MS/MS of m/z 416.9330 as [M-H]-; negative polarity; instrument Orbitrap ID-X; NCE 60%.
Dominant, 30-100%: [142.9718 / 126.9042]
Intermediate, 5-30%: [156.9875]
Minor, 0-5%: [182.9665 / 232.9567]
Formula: C14H12ClIN2OS
Smiles: c1cc(Cl)ccc1SCC(=O)Nc1ncc(I)cc1C
